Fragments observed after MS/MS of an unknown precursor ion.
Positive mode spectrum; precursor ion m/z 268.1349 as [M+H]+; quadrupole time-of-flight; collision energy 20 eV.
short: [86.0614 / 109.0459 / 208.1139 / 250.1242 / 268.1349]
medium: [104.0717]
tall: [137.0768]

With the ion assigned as [M+H]+, the free molecule has mass 268.1349 - 1.0073 = 267.1276.
Mass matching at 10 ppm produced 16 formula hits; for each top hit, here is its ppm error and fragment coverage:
C14H18FNO3 +2.1 ppm, 100%
C8H19FN5O2P +5.9 ppm, 96%
C7H15F2N7O2 +7.8 ppm, 96%
Record: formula C14H18FNO3; mass accuracy +2.1 ppm; RDBE 6; chosen by fragment support.
Formulas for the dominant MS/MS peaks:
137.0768 C9H10F+, loss of C5H9NO3
109.0459 C7H6F+, loss of C7H13NO3; fluorobenzyl
104.0717 C4H10NO2+, loss of C10H9FO
Fragment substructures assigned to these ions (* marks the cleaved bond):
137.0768 *C(C)(C)c1cccc(F)c1
104.0717 *N(C)CCC(=O)O
What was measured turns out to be CN(CCC(=O)O)C(=O)C(C)(C)c1cccc(F)c1, i.e. C14H18FNO3.
